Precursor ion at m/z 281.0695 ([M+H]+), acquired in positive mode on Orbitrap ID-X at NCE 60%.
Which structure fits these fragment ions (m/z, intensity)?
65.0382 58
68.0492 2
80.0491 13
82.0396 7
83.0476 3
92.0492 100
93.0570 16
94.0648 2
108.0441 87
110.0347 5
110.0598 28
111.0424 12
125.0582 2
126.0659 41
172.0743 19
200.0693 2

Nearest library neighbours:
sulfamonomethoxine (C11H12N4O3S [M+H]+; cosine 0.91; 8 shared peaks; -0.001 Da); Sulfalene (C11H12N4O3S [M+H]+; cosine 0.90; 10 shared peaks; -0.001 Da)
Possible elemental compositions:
C7H16F3N2O2PS (0.0 ppm), C8H16ClF3N2OS (-0.6 ppm), C8H10F2N4O5 (+1.1 ppm), C11H12N4O3S (-2.8 ppm), C12H13N2O4P (+3.3 ppm); 21 CHNOPSFCl formulas within 5 ppm
Give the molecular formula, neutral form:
C11H12N4O3S
Class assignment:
Benzenesulfonamides
SMILES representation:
COc1cnc(NS(=O)(=O)c2ccc(N)cc2)nc1
Name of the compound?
sulfameter
